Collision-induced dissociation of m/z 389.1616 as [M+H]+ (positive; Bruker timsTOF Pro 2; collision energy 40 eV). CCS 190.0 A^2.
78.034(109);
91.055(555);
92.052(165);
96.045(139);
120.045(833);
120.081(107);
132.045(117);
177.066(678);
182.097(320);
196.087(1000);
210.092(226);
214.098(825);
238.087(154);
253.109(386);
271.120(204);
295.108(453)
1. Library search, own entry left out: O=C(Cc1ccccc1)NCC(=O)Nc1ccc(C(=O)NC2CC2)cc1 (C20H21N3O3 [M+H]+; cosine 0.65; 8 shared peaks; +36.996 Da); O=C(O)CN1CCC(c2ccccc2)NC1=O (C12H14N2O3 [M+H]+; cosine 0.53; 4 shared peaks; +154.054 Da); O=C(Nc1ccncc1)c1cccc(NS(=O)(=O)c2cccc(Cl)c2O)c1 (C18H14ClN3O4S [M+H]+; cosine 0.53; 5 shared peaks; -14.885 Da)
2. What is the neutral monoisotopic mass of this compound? 388.1535
3. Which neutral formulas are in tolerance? C14H22ClFN8O2 (+1.3 ppm), C22H20N4O3 (+2.0 ppm), C14H21F5N4O3 (+2.4 ppm), C19H21F5N2O (-7.9 ppm); 117 CHNOPSFCl formulas within 10 ppm
4. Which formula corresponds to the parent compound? C22H20N4O3
5. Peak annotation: 214.098 C12H12N3O+; 196.087 C12H10N3+; 177.066 C9H9N2O2+; 120.045 C7H6NO+; 91.055 C7H7+
6. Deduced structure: O=C(Cc1ccccc1)NCC(=O)Nc1cccc(C(=O)Nc2ccccn2)c1
